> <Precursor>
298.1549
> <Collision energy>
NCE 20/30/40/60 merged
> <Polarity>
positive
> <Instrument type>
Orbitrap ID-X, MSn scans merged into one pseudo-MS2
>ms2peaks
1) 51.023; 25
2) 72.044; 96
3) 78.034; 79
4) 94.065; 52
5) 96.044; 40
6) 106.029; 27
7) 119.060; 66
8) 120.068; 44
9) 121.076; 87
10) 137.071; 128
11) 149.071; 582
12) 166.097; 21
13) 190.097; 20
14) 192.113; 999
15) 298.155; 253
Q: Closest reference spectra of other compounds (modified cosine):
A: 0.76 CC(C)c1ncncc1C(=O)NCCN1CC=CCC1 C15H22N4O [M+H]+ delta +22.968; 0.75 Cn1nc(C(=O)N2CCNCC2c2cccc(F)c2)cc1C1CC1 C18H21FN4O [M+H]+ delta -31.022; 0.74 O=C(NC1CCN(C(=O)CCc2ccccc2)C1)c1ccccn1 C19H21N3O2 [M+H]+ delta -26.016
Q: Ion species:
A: [M+H]+
Q: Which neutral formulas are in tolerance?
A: C17H19N3O2 (-0.3 ppm), C8H21FN7O2P (-0.7 ppm), C10H19N9S (-2.7 ppm), C11H25Cl2N5 (-3.6 ppm); 12 CHNOPSFCl formulas within 5 ppm
Q: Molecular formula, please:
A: C17H19N3O2
Q: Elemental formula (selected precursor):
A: C17H20N3O2+
Q: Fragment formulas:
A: 192.113 C10H14N3O+, 149.071 C8H9N2O+, 137.071 C7H9N2O+, 121.076 C7H9N2+, 72.044 C3H6NO+
Q: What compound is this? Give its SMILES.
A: CN(C)C(=O)c1ccc(N2CCOc3ccccc3C2)nc1
